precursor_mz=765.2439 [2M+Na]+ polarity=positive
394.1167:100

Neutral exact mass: 371.1270
Assigned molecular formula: C22H17N3O3
Identify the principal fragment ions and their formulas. 394.1167 C22H17N3NaO3+
Instrument: Bruker timsTOF Pro 2
Which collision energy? 60 eV
CCS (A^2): 269.8
